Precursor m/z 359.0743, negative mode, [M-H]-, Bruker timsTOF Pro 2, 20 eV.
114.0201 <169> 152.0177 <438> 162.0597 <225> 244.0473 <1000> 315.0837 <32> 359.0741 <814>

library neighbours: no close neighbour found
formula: C14H20N2O5S2
fragments: 244.0473 C10H14NO2S2-, 162.0597 C6H12NO2S-, 152.0177 C7H6NOS-
smiles: CC1CCN(S(=O)(=O)c2ccc(C(=O)NC(C)C(=O)O)s2)CC1
